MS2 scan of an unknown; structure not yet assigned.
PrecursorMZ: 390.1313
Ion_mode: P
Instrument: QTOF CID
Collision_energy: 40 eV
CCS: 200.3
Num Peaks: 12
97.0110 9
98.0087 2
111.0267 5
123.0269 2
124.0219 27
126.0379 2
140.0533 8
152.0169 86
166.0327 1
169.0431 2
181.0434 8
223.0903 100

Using [M+H]+, the arithmetic 390.1313 - 1.0073 gives 389.1240 Da for M.
Accurate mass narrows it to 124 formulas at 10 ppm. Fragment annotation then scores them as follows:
C11H16F5N7O3 +1.4 ppm, 100%
C12H21F2N3O9 -1.4 ppm, 100%
C19H23N3O2S2 +2.2 ppm, 100%
Coverage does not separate C19H23N3O2S2 from C11H16F5N7O3; the formula is C19H23N3O2S2 (+2.2 ppm, RDBE 10).
So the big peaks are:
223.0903 C11H15N2OS+, loss of C8H9NOS
181.0434 C8H9N2OS+, loss of C11H15NOS
152.0169 C7H6NOS+, loss of C12H18N2OS
140.0533 C7H10NS+, loss of C12H14N2O2S
124.0219 C6H6NS+, loss of C13H18N2O2S
111.0267 C6H7S+, loss of C13H17N3O2S
97.0110 C5H5S+, loss of C14H19N3O2S
Portions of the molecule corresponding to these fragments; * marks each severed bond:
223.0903 *C(CCC)NC(=O)c1scnc1C1CC1
152.0169 *C(=O)c1scnc1C1CC1
140.0533 *N1CCc2sccc2C1
124.0219 *c1scnc1C1CC1
Annotation: CCCC(NC(=O)c1scnc1C1CC1)C(=O)N1CCc2sccc2C1, C19H23N3O2S2
